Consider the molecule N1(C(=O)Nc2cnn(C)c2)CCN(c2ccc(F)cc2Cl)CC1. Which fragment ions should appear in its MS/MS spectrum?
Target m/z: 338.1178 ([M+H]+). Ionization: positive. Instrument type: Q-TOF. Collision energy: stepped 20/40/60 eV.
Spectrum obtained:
mz <- c(124.0509, 215.0748, 172.0327, 81.0453, 137.0637, 82.0527, 69.0454, 97.0401, 136.0561, 96.0561, 338.1184)
rel_int <- c(100, 30, 6, 5, 3, 3, 3, 3, 2, 2, 2)
